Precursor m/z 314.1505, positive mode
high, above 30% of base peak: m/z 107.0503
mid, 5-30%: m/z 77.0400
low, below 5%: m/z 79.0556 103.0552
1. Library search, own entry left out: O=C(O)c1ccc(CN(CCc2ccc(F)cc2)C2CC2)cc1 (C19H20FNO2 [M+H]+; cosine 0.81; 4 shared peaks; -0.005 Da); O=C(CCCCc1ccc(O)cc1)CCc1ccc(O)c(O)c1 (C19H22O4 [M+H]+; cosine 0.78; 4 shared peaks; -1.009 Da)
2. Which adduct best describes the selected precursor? [M+H]+
3. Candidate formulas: C17H19N3O3 (+1.9 ppm), C14H23ClF3NO (+3.8 ppm), C12H25FNO5P (-7.1 ppm); 35 CHNOPSFCl formulas within 10 ppm
4. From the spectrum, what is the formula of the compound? C17H19N3O3
5. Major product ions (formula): 107.0503 C7H7O+; 79.0556 C6H7+; 77.0400 C6H5+
6. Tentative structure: CC(C)(C)c1nc(-c2noc(CCc3ccc(O)cc3)n2)co1
7. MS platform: Bruker timsTOF Pro 2
8. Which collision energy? 60 eV
9. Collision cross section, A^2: 174.9
